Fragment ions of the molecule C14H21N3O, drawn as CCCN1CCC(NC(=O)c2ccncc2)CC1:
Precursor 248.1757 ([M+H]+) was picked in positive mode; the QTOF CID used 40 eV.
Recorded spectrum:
(72.0814 3) C4H10N+
(78.0347 5) C5H4N+
(84.0810 23) C5H10N+
(98.0970 17) C6H12N+
(106.0292 27) C6H4NO+
(124.1125 8) C8H14N+
(126.1283 100) C8H16N+
(189.1026 4) C11H13N2O+
